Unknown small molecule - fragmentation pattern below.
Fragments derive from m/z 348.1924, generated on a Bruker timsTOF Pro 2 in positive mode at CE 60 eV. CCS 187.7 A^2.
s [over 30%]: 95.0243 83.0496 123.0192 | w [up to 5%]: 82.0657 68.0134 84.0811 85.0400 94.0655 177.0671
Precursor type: [M+H]+. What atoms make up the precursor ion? C18H26N3O4+. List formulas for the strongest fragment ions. 123.0192 C5H3N2O2+; 95.0243 C4H3N2O+; 83.0496 C5H7O+. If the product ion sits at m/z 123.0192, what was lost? C13H23NO2. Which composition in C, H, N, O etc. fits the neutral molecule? C18H25N3O4. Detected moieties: amide, morpholine. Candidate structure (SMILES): CCC1CN(C(=O)c2cnc(OCC3CC3)cn2)CC2(CCOC2)O1.
